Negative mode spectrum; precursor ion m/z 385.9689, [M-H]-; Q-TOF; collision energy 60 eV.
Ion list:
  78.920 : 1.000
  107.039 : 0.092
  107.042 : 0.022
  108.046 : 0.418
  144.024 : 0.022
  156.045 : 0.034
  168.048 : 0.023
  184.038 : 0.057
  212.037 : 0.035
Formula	C14H14BrNO5S
Smiles	COc1cc(S(=O)(=O)Nc2cccc(O)c2)c(OC)cc1Br
